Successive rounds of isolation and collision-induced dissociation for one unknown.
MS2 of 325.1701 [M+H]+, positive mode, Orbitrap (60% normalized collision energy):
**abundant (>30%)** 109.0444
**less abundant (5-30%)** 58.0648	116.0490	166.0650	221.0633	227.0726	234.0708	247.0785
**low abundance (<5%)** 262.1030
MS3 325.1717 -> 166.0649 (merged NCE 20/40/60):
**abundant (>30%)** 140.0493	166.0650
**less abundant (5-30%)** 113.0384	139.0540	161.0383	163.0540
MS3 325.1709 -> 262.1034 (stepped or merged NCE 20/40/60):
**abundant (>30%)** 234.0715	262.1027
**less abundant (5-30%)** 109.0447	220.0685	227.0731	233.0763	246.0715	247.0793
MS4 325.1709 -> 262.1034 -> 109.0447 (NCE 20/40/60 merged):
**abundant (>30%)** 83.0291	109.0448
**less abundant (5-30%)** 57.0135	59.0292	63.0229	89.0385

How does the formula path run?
C20H22FN2O+ -(C8H14FNO)-> C12H8N+
C20H22FN2O+ -(C2H9NO)-> C18H13FN+ -(C11H7N)-> C7H6F+
Q: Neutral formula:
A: C20H21FN2O
Q: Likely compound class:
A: Benzenoids > Benzene and substituted derivatives > Phenylbutylamines
Q: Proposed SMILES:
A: CN(C)CCCC1(c2ccc(F)cc2)OCc2cc(C#N)ccc21
Q: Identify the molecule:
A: Escitalopram
